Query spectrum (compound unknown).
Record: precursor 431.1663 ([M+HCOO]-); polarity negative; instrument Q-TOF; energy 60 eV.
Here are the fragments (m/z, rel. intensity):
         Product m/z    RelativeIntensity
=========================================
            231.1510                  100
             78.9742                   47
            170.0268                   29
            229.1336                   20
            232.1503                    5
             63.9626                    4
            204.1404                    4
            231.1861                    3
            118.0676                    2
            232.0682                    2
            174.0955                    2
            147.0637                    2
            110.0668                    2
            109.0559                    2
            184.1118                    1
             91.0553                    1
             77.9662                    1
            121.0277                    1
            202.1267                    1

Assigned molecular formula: C21H26N2O3S
Candidate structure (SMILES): Cc1ccc(CNC(=O)C2CCN(S(=O)(=O)Cc3ccccc3)CC2)cc1
Compound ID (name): N-[(4-methylphenyl)methyl]-1-phenylmethanesulfonylpiperidine-4-carboxamide
